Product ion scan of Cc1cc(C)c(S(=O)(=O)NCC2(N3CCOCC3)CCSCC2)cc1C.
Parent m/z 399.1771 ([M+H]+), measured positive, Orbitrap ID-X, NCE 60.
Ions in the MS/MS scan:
183.0471/2 172.0787/3 147.0912/30 137.0957/22 119.0851/75 117.0694/8 113.0415/48 95.0487/3 91.0538/23 88.0753/100 85.0102/6 79.0538/34 70.0647/13 67.0538/3 44.0493/2
